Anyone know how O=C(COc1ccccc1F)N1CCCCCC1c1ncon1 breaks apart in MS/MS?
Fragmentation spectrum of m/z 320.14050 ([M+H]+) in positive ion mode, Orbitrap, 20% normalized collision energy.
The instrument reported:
pic 98.09624 / 39 C6H12N+,
pic 123.09144 / 3 C7H11N2+,
pic 125.03974 / 4 C7H6FO+,
pic 151.08644 / 2 C8H11N2O+,
pic 168.11302 / 6 C8H14N3O+,
pic 180.11302 / 5 C9H14N3O+,
pic 222.12877 / 17 C13H17FNO+,
pic 250.12360 / 100 C14H17FNO2+,
pic 292.14541 / 2 C15H19FN3O2+,
pic 320.14030 / 32 C16H19FN3O3+
